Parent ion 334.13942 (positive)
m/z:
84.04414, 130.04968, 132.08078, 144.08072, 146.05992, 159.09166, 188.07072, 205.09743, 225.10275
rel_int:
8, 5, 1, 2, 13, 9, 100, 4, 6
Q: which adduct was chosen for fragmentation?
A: [M+H]+
Q: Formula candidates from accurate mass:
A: C16H19N3O5 (-1.0 ppm), C8H21ClFN7O4 (-1.8 ppm), C17H20FN3OS (+3.1 ppm), C10H25Cl2N5O3 (-3.9 ppm), C9H16F5N7O (-4.5 ppm); 24 CHNOPSFCl formulas within 5 ppm
Q: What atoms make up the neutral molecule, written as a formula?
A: C16H19N3O5
Q: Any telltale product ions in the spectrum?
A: 159.09166 = tryptophan immonium
Q: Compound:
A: Bestim
Q: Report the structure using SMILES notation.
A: NC(CCC(=O)NC(Cc1c[nH]c2ccccc12)C(=O)O)C(=O)O
Q: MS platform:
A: Orbitrap ID-X
Q: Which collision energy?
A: NCE 30
